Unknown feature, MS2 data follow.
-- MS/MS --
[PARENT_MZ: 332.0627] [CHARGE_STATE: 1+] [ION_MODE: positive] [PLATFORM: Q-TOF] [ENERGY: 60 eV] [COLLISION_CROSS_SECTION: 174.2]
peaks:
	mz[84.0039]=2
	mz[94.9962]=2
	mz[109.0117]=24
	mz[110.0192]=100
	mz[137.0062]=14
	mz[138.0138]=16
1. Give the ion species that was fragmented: [M+H]+
2. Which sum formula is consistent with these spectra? C13H17NO5S2
3. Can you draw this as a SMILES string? C(=O)(c1cc(CS(C)(=O)=O)c(C)s1)N1CCCC1C(=O)O
